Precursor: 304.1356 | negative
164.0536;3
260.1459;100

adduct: [M-H]-
formula: C17H20FNO3
fragments: 260.1459 C16H19FNO-
rdbe: 8
name: 2-[2-(cyclohex-1-en-1-yl)acetamido]-2-(4-fluoro-3-methylphenyl)acetic acid
smiles: Cc1cc(C(NC(=O)CC2=CCCCC2)C(=O)O)ccc1F
instrument: Bruker timsTOF Pro 2
collision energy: 20/40/60 eV combined
ccs: 263.4
